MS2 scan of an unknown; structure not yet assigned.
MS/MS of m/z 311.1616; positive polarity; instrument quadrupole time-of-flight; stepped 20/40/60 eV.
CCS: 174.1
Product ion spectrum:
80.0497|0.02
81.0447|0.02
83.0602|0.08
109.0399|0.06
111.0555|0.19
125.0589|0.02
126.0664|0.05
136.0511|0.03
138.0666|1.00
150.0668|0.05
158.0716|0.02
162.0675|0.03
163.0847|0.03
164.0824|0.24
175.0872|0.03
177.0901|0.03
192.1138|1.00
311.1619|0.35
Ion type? [M+H]+
Give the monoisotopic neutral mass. 310.1542
What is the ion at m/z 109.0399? C5H5N2O+
Formula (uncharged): C16H18N6O
Any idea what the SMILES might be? Cn1ccnc(N2CCC(Nc3ccc(C#N)cn3)CC2)c1=O
